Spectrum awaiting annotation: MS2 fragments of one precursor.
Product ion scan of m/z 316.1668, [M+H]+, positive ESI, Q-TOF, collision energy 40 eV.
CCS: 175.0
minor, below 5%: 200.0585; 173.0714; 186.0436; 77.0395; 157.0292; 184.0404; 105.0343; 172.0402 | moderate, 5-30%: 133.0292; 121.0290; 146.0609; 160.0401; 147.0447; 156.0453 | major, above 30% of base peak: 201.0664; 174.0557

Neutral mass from [M+H]+: 316.1668 - 1.0073 = 315.1595 Da.
A 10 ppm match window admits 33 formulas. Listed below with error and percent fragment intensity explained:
C17H21N3O3 +3.9 ppm, 99%
C9H25N5O5S +6.0 ppm, 65%
C12H22ClN7O +6.6 ppm, 57%
C10H18FN9O2 +8.8 ppm, 67%
C17H21N3O3 was retained as the molecular formula: +3.9 ppm, RDBE 9, best fragment agreement.
Major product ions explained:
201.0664 C11H9N2O2+, loss of C6H13NO
200.0585 C11H8N2O2+, loss of C6H14NO
174.0557 C10H8NO2+, loss of C7H14N2O
160.0401 C9H6NO2+, loss of C8H16N2O
156.0453 C10H6NO+, loss of C7H16N2O2
147.0447 C9H7O2+, loss of C8H15N3O
146.0609 C9H8NO+, loss of C8H14N2O2
133.0292 C8H5O2+, loss of C9H17N3O
121.0290 C7H5O2+, loss of C10H17N3O
The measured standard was 6-methyl-4-{2-[(1-methyl-1H-pyrazol-4-yl)oxy]benzoyl}-1,4-oxazepane (C17H21N3O3), SMILES CC1COCCN(C(=O)c2ccccc2Oc2cnn(C)c2)C1.
